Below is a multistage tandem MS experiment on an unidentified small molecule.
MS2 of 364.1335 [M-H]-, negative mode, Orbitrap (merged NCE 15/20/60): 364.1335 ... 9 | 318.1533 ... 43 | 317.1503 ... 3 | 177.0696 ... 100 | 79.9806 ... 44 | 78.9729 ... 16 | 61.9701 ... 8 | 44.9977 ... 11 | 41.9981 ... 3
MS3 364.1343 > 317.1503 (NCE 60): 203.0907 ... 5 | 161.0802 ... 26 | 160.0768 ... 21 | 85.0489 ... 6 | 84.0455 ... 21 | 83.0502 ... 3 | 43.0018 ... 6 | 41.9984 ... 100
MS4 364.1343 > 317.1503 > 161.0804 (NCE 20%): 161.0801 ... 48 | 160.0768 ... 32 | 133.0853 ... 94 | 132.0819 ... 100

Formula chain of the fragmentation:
C17H22N3O4S- -(HNS)-> C17H21N2O4-
1. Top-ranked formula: C17H23N3O4S
2. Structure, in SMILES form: Cc1oc2ccccc2c1CNC(=O)N1CCC(CS(N)(=O)=O)CC1
